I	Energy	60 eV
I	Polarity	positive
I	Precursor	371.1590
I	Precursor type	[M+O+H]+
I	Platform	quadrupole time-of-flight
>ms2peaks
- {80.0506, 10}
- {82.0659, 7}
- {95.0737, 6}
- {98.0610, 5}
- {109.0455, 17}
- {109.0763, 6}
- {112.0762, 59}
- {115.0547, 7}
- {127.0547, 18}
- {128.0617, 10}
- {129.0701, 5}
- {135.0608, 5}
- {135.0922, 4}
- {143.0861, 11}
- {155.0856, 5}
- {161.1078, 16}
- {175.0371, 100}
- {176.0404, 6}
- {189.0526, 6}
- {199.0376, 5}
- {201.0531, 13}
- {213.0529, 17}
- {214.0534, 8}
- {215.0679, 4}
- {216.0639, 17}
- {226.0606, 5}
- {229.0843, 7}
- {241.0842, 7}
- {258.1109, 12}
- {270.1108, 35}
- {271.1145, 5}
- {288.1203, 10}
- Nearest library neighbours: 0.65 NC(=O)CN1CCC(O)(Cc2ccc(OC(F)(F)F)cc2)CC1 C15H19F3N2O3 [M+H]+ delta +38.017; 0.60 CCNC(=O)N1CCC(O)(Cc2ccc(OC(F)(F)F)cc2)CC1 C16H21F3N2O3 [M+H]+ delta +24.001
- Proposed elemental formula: C18H21F3N2O2
- Assigned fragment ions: 270.1108 C14H15F3NO+, 213.0529 C11H8F3O+, 175.0371 C8H6F3O+, 127.0547 C10H7+, 112.0762 C6H10NO+
- Ring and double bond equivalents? 8
- Which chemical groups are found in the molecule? alcohol; tertiary amine; nitrile; benzene ring; piperidine; trifluoromethyl
- What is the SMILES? N#CC1(CN2CCC(O)(Cc3ccc(OC(F)(F)F)cc3)CC2)CC1
